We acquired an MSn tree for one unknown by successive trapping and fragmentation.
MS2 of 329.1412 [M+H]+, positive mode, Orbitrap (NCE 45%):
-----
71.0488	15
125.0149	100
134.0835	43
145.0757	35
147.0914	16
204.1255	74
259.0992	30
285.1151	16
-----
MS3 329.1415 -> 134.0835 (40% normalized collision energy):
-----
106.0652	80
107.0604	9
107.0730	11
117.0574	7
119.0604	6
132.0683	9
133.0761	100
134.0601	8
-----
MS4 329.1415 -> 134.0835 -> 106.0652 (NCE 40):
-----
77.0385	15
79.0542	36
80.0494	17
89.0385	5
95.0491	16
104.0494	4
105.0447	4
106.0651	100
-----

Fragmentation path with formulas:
C19H22ClN2O+ -(C11H12ClO)-> C8H10N2+ -(CH2N)-> C7H8N+
1. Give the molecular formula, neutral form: C19H21ClN2O
2. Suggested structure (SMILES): CC1CCN(c2cc(N)cc(C(=O)c3ccc(Cl)cc3)c2)CC1
